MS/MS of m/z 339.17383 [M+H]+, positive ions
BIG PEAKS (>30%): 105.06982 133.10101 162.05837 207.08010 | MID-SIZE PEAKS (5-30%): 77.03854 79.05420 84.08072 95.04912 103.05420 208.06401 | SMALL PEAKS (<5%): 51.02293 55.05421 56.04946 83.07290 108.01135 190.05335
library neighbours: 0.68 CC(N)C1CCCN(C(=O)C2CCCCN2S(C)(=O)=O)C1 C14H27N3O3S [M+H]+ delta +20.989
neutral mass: 338.1664
formula: C17H26N2O3S
diagnostic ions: 84.08072 = tetrahydropyridinium (piperidine type), 77.03854 = phenyl
groups: amide, sulfonamide, benzene ring, piperidine
smiles: C1CC(C(=O)NC(CC)c2ccc(C)cc2)CN(S(C)(=O)=O)C1
instrument: Orbitrap ID-X, MSn scans merged into one pseudo-MS2
collision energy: NCE 15/20/40/60 merged
